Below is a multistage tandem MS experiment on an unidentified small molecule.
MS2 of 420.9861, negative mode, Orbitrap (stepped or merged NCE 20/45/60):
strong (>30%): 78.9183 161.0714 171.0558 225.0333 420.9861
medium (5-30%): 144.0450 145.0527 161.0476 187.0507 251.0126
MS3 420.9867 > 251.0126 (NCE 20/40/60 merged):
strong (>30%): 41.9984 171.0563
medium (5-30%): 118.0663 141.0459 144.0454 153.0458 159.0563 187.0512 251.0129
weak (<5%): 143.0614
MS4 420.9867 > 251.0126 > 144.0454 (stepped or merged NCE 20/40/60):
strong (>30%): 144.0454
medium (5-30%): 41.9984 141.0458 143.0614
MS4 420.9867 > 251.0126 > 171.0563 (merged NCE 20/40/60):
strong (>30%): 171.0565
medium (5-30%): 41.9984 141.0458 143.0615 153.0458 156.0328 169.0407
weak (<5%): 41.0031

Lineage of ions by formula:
C17H14BrN2O4S- -(C7H7Br)-> C10H7N2O4S- -(CHNO3S)-> C9H6NO-
ADDUCT	[M-H]-
FORMULA	C17H15BrN2O4S
SMILES	O=S(=O)(NC(=O)Cc1ccc(Br)cc1)c1ccc2c(c1)CCC(=O)N2
